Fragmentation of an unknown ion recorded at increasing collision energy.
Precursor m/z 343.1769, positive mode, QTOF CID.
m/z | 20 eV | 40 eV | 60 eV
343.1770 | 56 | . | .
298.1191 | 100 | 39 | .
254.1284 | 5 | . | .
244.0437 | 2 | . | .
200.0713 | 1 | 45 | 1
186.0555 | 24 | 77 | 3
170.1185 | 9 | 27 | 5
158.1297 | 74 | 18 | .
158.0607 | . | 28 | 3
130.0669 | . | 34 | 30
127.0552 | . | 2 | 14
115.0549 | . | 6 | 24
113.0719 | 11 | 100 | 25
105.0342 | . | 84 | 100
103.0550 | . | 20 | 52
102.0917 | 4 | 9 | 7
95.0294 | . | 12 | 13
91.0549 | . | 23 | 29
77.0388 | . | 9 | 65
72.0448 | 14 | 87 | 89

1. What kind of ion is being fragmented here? [M+H]+
2. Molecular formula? C18H22N4O3
3. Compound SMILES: CN(C)C(=O)N1CCN(C(=O)Cc2cc(-c3ccccc3)on2)CC1
